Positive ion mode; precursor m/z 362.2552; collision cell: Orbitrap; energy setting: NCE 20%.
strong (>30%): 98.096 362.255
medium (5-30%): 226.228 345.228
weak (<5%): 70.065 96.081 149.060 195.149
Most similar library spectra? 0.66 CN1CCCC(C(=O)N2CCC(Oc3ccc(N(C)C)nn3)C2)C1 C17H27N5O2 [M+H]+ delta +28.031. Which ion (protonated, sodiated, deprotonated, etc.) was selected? [M+H]+. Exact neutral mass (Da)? 361.2478. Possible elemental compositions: C19H31N5O2 (+0.4 ppm), C19H39NOS2 (+1.7 ppm), C17H36N3O3P (-4.2 ppm); 8 CHNOPSFCl formulas within 5 ppm. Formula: C19H31N5O2. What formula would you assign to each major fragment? 345.228 C19H29N4O2+; 226.228 C13H28N3+; 98.096 C6H12N+. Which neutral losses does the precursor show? H3N (ammonia) to 345.228. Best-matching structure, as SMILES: CN1CCC(N2CCC(CCNC(=O)c3ccc(C(N)=O)[nH]3)CC2)CC1.
